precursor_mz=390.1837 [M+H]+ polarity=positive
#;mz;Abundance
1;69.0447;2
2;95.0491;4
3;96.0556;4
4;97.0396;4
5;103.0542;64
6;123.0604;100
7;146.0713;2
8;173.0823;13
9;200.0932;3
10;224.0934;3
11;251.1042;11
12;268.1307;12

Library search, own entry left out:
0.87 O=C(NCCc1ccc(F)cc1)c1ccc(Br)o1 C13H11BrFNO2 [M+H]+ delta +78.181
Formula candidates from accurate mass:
C21H20FN7 (0.0 ppm), C23H23F4N (-0.6 ppm), C20H27N3O3S (-2.3 ppm), C18H21F2N7O (-2.9 ppm), C13H33ClN5O2PS (-4.3 ppm); 47 CHNOPSFCl formulas within 5 ppm
Proposed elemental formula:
C21H20FN7
So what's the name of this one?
ilginatinib
Deduced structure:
c1cc(F)ccc1C(C)Nc1cc(-c2cnn(C)c2)cc(Nc2cnccn2)n1
Which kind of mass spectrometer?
Orbitrap ID-X
Which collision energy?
NCE 60%
